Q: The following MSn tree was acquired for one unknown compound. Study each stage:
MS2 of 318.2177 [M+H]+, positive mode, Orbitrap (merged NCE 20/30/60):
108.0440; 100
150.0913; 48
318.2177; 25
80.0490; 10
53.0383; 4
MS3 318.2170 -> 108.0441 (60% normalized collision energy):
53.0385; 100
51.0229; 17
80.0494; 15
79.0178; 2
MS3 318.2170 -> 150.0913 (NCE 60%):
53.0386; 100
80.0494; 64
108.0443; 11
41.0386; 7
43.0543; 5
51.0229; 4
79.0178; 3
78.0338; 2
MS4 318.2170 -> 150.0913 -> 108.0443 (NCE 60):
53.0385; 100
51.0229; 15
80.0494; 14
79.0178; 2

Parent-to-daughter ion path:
C18H28N3O2+ -(C12H22N2O)-> C6H6NO+
C18H28N3O2+ -(C9H16N2O)-> C9H12NO+ -(C3H6)-> C6H6NO+
1. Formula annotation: C18H27N3O2
2. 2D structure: CCCOc1ccc(CN2CCC(NC(=O)C3CCC3)C2)cn1
3. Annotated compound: N-{1-[(6-PROPOXYPYRIDIN-3-YL)METHYL]PYRROLIDIN-3-YL}CYCLOBUTANECARBOXAMIDE
